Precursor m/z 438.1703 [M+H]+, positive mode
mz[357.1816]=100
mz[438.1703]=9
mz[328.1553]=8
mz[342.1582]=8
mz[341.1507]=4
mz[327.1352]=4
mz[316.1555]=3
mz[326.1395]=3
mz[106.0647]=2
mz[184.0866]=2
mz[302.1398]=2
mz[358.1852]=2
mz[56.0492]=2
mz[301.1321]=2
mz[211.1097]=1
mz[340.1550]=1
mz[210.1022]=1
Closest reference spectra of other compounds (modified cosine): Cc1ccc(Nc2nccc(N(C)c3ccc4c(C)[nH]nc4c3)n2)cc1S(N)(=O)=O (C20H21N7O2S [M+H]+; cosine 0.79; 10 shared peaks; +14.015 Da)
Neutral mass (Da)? 437.1634
Which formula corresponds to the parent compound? C21H23N7O2S
Name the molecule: Pazopanib
SMILES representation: Cc1ccc(Nc2nccc(N(C)c3ccc4c(C)n(C)nc4c3)n2)cc1S(N)(=O)=O
Which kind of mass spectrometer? Orbitrap ID-X
CE: NCE 45%
